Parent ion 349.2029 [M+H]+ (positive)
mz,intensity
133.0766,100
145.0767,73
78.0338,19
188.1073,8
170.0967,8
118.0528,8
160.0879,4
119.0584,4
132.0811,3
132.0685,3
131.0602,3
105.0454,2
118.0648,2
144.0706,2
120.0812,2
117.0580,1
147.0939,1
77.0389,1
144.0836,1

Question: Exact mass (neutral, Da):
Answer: 348.1950
Question: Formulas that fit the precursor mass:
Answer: C21H24N4O (+1.8 ppm), C20H29ClN2O (-3.5 ppm), C15H26F2N4O3 (-4.8 ppm), C21H29FOS (+9.5 ppm); 34 CHNOPSFCl formulas within 10 ppm
Question: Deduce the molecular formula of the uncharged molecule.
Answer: C21H24N4O
Question: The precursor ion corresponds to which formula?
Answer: C21H25N4O+
Question: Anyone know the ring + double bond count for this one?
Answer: 12
Question: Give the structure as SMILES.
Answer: Cc1nc2ccccn2c1CNC(C)c1cccc(N2CCCC2=O)c1
Question: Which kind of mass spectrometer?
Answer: Bruker timsTOF Pro 2
Question: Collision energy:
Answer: 60 eV
Question: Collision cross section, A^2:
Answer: 173.7
